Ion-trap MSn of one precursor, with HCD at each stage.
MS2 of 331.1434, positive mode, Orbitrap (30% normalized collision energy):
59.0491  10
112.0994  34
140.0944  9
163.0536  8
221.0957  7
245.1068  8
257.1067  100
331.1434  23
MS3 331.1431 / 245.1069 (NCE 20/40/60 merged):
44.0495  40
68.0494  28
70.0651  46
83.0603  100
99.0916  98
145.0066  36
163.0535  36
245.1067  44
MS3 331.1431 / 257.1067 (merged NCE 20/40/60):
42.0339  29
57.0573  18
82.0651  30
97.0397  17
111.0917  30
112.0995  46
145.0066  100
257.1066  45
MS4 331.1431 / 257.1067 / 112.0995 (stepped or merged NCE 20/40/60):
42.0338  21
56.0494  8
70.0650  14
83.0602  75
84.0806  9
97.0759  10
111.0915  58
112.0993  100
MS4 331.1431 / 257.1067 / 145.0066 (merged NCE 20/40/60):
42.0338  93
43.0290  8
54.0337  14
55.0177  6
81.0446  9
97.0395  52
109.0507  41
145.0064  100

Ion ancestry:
C13H23N4O4S+, minus C4H6O2 gives C9H17N4O2S+
C13H23N4O4S+, minus C3H6O2 gives C10H17N4O2S+, minus C4H5N2O2S gives C6H12N2+
C13H23N4O4S+, minus C3H6O2 gives C10H17N4O2S+, minus C6H12N2 gives C4H5N2O2S+
Question: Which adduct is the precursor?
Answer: [M+H]+
Question: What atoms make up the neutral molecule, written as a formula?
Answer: C13H22N4O4S
Question: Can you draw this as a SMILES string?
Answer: CCOCC(=O)N1CCCN(S(=O)(=O)c2cnn(C)c2)CC1
